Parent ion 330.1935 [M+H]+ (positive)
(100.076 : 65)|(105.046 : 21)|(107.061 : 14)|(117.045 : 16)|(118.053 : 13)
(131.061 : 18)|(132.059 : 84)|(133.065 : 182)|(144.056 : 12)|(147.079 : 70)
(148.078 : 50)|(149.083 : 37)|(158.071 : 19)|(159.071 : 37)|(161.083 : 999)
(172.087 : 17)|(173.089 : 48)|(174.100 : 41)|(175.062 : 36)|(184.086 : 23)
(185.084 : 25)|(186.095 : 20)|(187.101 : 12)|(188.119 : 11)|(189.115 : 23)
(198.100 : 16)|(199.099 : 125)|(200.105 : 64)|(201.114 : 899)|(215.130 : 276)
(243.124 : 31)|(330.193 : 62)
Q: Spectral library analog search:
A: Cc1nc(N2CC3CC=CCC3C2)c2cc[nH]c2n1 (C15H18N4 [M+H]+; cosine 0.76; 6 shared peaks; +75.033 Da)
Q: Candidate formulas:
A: C14H24FN5O3 (-0.3 ppm), C12H26F3N5S (+0.4 ppm), C17H23N5O2 (+3.2 ppm), C17H31NOS2 (+4.6 ppm), C9H27N7O4S (+5.2 ppm); 25 CHNOPSFCl formulas within 10 ppm
Q: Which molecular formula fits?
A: C17H23N5O2
Q: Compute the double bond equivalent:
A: 9
Q: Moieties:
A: amide, pyridine, morpholine, pyrrolidine, pyrazole
Q: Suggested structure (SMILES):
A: CC1CN(c2ccnc3c2cnn3C)CC1C(=O)N1CCOCC1
Q: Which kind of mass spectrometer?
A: Bruker timsTOF Pro 2
Q: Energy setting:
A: 60 eV
Q: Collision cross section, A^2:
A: 182.3
